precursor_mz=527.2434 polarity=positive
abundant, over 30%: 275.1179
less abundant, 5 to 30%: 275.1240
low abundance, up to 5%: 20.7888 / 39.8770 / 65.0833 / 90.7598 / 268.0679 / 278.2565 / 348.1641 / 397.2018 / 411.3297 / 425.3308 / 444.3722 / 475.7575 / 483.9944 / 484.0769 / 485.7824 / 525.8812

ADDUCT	[2M+Na]+
FORMULA	C13H17FN2O2
INSTRUMENT	Bruker timsTOF Pro 2
COLLISION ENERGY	20/40/60 eV combined
CCS	224.1
